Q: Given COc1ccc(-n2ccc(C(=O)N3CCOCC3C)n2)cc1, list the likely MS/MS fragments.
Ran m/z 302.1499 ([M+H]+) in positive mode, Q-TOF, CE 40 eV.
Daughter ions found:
strong (>30%): 158.0482 [C9H6N2O+] 201.0668 [C11H9N2O2+]
medium (5-30%): 130.0536 [C8H6N2+] 142.0536 [C9H6N2+]
weak (<5%): 118.0659 141.0460 [C9H5N2+] 146.0611 173.0717 [C10H9N2O+]
CCS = 172.8
